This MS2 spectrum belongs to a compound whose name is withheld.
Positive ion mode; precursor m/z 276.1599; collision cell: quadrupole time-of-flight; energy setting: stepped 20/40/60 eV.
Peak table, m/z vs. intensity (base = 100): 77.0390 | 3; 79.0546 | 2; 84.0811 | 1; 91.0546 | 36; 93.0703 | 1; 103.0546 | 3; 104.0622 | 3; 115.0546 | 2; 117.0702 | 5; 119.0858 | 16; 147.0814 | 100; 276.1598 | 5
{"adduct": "[M+H]+", "formula": "C16H21NO3", "smiles": "CC(C)c1cccc(C(=O)NC(CC2CC2)C(=O)O)c1", "name": "3-cyclopropyl-2-{[3-(propan-2-yl)phenyl]formamido}propanoic acid"}
